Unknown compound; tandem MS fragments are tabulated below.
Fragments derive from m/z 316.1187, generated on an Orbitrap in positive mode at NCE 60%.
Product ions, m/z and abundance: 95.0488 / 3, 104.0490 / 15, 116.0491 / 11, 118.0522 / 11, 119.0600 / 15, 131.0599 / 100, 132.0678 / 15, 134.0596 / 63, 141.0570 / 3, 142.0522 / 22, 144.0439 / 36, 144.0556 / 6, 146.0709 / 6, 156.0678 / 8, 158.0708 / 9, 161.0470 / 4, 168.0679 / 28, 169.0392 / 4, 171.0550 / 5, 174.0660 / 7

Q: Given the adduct [M+H]+, what is the neutral mass? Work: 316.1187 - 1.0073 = 315.1114 Da.
The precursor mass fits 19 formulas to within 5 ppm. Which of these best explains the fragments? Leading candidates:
C10H17N7O3S +0.2 ppm, 90%
C18H13N5O -1.9 ppm, 99%
C13H13F4N5 +2.3 ppm, 67%
C10H15ClFN9 -2.8 ppm, 81%
Top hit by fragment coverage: C18H13N5O [-1.9 ppm, RDBE 15]
Main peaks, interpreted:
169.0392 C10H5N2O+, loss of C8H9N3
158.0708 C9H8N3+, loss of C9H6N2O
132.0678 C8H8N2+, loss of C10H6N3O
131.0599 C8H7N2+, loss of C10H7N3O
119.0600 C7H7N2+, loss of C11H7N3O
118.0522 C7H6N2+, loss of C11H8N3O
116.0491 C8H6N+, loss of C10H8N4O
Compound: c1c[nH]c2c(-c3nc(Cn4cnc5ccccc54)no3)cccc12; Formula: C18H13N5O
